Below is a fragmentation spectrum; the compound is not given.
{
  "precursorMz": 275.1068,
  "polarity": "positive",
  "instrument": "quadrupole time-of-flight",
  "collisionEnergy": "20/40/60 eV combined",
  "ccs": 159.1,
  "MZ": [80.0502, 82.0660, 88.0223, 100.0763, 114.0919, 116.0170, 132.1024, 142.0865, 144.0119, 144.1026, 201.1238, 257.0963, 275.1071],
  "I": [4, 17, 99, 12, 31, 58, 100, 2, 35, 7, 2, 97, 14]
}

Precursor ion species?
[M+H]+
What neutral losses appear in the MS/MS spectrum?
H2O (water) to 257.0963
Provide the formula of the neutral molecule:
C11H18N2O4S
Enter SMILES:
COC1CC(CO)N(C(=O)CN2CSCC2=O)C1
Name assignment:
3-{2-[(2S,4R)-2-(hydroxymethyl)-4-methoxypyrrolidin-1-yl]-2-oxoethyl}-1,3-thiazolidin-4-one
